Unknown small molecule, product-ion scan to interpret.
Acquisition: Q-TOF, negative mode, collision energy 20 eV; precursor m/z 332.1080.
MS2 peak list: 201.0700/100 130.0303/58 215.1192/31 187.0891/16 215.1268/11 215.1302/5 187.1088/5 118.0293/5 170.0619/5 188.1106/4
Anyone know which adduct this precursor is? [M-H]-
What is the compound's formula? C16H19N3O3S
Resolved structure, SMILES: N#CCCN(CC1CCC1)S(=O)(=O)Cc1noc2ccccc12
